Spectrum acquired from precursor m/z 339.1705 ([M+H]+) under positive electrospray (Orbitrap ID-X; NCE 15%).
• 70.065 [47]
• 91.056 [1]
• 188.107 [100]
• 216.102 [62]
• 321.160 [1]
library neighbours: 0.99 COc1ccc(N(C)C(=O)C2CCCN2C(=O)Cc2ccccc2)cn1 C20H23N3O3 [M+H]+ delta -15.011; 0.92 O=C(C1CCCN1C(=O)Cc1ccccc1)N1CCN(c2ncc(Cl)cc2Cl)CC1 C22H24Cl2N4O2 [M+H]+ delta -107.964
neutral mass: 338.1630
formula: C20H22N2O3
fragments: 216.102 C13H14NO2+; 188.107 C12H14NO+; 70.065 C4H8N+
smiles: C1(C(=O)Nc2ccc(C)cc2O)CCCN1C(=O)Cc1ccccc1
